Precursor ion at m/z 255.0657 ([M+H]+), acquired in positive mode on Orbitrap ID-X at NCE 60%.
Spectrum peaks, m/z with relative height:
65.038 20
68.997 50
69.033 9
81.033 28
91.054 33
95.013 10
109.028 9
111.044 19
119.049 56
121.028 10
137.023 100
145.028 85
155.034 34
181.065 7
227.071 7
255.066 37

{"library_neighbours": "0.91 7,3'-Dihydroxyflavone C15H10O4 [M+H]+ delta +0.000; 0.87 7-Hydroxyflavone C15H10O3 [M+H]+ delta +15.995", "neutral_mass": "254.0579", "candidate_formulas": "C6H12FN4O4P (+1.6 ppm), C15H10O4 (+2.0 ppm), C7H11F5O4 (+2.7 ppm), C16H6N4 (-3.2 ppm); 13 CHNOPSFCl formulas within 5 ppm", "formula": "C15H10O4", "np_class": "Shikimates and Phenylpropanoids / Flavonoids / Flavones", "name": "7,4'-Dihydroxyflavone", "smiles": "O=c1cc(-c2ccc(O)cc2)oc2cc(O)ccc12"}
